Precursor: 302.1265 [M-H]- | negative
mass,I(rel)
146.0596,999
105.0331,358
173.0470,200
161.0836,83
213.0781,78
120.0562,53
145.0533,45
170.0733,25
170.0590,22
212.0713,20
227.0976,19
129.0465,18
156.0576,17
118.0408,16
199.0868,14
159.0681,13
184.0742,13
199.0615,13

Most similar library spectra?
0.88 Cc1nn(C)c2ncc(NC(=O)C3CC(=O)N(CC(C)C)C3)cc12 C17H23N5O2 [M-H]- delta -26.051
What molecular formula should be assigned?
C14H17N5O3
So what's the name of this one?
3-{1,3-dimethyl-1H-pyrazolo[3,4-b]pyridin-5-yl}-1-(3-methyl-2-oxooxolan-3-yl)urea
Structure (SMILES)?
n1(C)nc(C)c2cc(NC(=O)NC3(C)CCOC3=O)cnc21
Instrument:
Bruker timsTOF Pro 2
Energy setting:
60 eV
CCS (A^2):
180.7
